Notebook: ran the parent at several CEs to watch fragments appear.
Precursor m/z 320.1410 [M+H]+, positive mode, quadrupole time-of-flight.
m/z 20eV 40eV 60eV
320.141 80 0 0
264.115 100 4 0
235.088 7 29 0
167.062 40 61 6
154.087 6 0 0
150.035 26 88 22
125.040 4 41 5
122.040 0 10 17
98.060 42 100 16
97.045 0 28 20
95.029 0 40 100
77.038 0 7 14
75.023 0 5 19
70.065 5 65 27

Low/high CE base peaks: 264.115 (C13H15FN3O2+) / 95.029 (C6H4F+).
fragments	264.115 C13H15FN3O2+; 235.088 C12H12FN2O2+; 167.062 C8H8FN2O+; 125.040 C7H6FO+; 98.060 C5H8NO+; 97.045 C6H6F+; 95.029 C6H4F+; 77.038 C6H5+
formula	C16H18FN3O3
smiles	CCC(=O)N1CCC(c2nc(COc3cccc(F)c3)no2)C1
